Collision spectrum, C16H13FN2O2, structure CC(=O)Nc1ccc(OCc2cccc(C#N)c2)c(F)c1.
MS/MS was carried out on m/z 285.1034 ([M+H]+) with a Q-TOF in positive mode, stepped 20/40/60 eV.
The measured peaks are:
```text
89.039 -- 35
98.041 -- 5 (C5H5FN+)
99.048 -- 5 (C5H6FN+)
108.045 -- 4 (C6H6NO+)
116.050 -- 100 (C8H6N+)
126.035 -- 4 (C6H5FNO+)
127.043 -- 20 (C6H6FNO+)
169.054 -- 2 (C8H8FNO2+)
223.087 -- 3 (C14H11N2O+)
243.093 -- 50 (C14H12FN2O+)
267.094 -- 4 (C16H12FN2O+)
285.104 -- 4 (C16H14FN2O2+)
```
Collision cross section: 157.8
